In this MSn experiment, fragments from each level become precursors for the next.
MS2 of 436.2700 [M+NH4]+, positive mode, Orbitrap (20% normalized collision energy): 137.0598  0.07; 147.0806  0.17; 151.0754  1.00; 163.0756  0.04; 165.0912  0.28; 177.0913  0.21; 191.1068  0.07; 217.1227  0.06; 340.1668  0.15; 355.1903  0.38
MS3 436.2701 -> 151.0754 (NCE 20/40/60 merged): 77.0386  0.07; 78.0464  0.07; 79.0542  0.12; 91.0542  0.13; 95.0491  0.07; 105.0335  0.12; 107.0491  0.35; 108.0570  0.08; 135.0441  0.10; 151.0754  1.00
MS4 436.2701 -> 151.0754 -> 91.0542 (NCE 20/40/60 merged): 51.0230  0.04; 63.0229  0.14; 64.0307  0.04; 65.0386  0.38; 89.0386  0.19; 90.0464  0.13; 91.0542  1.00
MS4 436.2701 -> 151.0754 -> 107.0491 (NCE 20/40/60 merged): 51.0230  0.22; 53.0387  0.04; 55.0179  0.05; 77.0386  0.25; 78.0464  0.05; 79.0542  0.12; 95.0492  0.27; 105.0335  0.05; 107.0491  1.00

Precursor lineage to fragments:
C24H38NO6+ -(C15H27NO4)-> C9H11O2+ -(C2H4O2)-> C7H7+
C24H38NO6+ -(C15H27NO4)-> C9H11O2+ -(C2H4O)-> C7H7O+
Question: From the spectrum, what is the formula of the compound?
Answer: C24H34O6
Question: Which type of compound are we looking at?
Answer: Lignans, neolignans and related compounds / Dibenzylbutane lignans
Question: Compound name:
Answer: Phyllanthin
Question: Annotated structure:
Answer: COCC(Cc1ccc(OC)c(OC)c1)C(COC)Cc1ccc(OC)c(OC)c1
